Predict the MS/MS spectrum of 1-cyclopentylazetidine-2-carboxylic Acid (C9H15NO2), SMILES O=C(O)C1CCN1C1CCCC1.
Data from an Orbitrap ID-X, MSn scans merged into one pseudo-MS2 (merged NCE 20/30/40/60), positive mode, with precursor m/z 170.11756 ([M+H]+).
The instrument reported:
strong (>30%): 56.04936 [C3H6N+] 170.11762 [C9H16NO2+]
medium (5-30%): 41.03860 [C3H5+] 69.06968 [C5H9+] 102.05473 [C4H8NO2+] 124.11192 [C8H14N+]
weak (<5%): 98.09622 [C6H12N+]
